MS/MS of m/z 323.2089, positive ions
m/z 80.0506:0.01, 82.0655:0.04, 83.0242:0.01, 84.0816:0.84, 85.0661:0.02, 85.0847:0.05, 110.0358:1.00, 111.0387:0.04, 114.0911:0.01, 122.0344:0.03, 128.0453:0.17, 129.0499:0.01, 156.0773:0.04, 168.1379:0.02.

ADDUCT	[M+H]+
FORMULA	C16H26N4O3
FRAGMENTS	156.0773 C6H10N3O2+; 128.0453 C4H6N3O2+; 110.0358 C4H4N3O+; 84.0816 C5H10N+; 82.0655 C5H8N+
DIAGNOSTIC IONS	84.0816 = tetrahydropyridinium (piperidine type)
RDBE	6
SMILES	CCCCC(=O)N1CCC(n2[nH]cc(C(=O)OCC)c2=N)CC1
INSTRUMENT	Bruker timsTOF Pro 2
COLLISION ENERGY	60 eV
CCS	177.7
